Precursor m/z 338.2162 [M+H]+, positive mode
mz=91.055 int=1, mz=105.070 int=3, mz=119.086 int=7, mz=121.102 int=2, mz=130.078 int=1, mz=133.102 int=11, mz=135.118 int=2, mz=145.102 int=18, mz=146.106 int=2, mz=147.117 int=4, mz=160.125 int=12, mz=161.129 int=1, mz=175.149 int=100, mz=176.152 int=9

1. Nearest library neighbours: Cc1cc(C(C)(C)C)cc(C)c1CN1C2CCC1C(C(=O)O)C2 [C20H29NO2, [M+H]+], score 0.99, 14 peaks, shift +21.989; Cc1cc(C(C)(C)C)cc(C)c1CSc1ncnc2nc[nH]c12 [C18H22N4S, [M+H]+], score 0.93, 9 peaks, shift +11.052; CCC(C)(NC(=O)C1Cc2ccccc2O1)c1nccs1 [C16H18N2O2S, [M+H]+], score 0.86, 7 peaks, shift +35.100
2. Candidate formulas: C16H32FNO3S (+0.7 ppm), C19H31NO2S (+4.1 ppm), C11H27N7O5 (+4.6 ppm), C11H28ClN9O (-4.8 ppm), C12H28FN7OS (+8.6 ppm); 16 CHNOPSFCl formulas within 10 ppm
3. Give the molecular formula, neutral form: C19H31NO2S
4. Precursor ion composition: C19H32NO2S+
5. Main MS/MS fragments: 175.149 C13H19+, 160.125 C12H16+, 147.117 C11H15+, 145.102 C11H13+, 119.086 C9H11+
6. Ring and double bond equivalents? 5
7. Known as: 4-[(4-tert-butyl-2,6-dimethylphenyl)methyl]-5-methyl-1lambda6,4-thiazepane-1,1-dione
8. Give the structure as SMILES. Cc1cc(C(C)(C)C)cc(C)c1CN1CCS(=O)(=O)CCC1C
9. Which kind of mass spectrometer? Bruker timsTOF Pro 2
10. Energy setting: stepped 20/40/60 eV
11. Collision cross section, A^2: 185.1
